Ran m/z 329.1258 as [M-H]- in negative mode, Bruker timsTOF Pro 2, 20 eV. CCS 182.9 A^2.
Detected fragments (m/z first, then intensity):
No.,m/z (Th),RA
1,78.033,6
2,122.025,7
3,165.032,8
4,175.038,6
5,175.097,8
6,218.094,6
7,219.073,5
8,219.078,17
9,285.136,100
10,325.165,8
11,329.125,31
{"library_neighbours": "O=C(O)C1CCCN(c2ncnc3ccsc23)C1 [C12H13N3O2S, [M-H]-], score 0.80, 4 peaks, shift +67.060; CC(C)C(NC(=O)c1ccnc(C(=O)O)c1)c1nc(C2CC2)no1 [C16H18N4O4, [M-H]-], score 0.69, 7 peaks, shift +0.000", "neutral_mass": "330.1328", "formula": "C16H18N4O4", "fragments": "285.136 C15H17N4O2-, 165.032 C7H5N2O3-, 122.025 C6H4NO2-", "smiles": "CCc1n[nH]c(=O)c(CNC(=O)c2cccc(C(=O)O)n2)c1CC", "name": "6-{[(5,6-diethyl-3-oxo-2,3-dihydropyridazin-4-yl)methyl]carbamoyl}pyridine-2-carboxylic acid"}
